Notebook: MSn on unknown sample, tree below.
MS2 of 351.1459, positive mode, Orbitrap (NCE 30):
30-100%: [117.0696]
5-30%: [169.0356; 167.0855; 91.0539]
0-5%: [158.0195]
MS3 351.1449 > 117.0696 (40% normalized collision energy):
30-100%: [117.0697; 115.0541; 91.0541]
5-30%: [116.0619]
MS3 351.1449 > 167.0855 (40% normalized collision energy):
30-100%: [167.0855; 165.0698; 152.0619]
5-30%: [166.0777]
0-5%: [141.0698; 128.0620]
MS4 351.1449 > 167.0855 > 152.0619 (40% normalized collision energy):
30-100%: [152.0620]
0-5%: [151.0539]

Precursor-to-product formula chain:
C19H19N4O3+ -(C10H10N4O3)-> C9H9+
C19H19N4O3+ -(C6H8N4O3)-> C13H11+ -(CH3)-> C12H8+
Q: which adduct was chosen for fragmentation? [M+H]+. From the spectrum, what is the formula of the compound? C19H18N4O3. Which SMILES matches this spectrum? O=C(NCCC(c1ccccc1)c1ccccc1)c1n[nH]c(=O)[nH]c1=O.
